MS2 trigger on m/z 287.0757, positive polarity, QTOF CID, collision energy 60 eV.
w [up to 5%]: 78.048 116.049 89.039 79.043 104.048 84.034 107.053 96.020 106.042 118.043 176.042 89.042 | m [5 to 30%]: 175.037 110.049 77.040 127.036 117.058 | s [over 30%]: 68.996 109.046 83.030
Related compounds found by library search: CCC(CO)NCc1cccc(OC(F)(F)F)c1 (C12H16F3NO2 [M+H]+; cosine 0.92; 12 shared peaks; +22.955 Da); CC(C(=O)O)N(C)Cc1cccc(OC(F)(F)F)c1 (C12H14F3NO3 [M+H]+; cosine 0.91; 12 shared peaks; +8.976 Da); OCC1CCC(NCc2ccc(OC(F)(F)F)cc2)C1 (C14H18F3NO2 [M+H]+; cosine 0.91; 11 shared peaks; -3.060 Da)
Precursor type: [M+H]+
Which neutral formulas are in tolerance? C13H13ClF2N2O (-0.1 ppm), C11H9F3N4O2 (+2.3 ppm), C7H16FN4O3PS (+6.8 ppm); 40 CHNOPSFCl formulas within 10 ppm
Which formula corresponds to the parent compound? C11H9F3N4O2
State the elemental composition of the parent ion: C11H10F3N4O2+
Main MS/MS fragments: 175.037 C8H6F3O+, 127.036 C7H5F2+, 116.049 C8H6N+
State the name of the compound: N-{[4-(trifluoromethoxy)phenyl]methyl}-1H-1,2,3-triazole-4-carboxamide
Inferred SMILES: O=C(NCc1ccc(OC(F)(F)F)cc1)c1cn[nH]n1
